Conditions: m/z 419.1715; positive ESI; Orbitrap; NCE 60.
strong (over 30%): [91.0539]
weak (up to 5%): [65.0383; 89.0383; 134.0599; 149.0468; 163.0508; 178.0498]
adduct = [M+H]+
candidate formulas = C23H22N4O4 (+0.3 ppm), C15H23F5N4O4 (+0.7 ppm), C17H31N4O2PS2 (+3.9 ppm), C16H19FN10O3 (+4.0 ppm), C19H30O8S (-4.6 ppm); 80 CHNOPSFCl formulas within 5 ppm
formula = C23H22N4O4
groups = amide, carbamate, benzene ring, pyrimidine
smiles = O=C(NCc1ccc(C(=O)N2CCc3c(nc[nH]c3=O)C2)cc1)OCc1ccccc1
